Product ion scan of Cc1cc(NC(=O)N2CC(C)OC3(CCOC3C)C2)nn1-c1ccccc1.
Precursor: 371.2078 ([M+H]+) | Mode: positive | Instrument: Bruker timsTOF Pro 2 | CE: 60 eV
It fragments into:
> 30 %: m/z 117.058; 130.066; 131.062; 132.077; 200.083 [C11H10N3O+]
5–30 %: m/z 133.078; 157.076 [C10H9N2+]; 160.051 [C8H6N3O+]
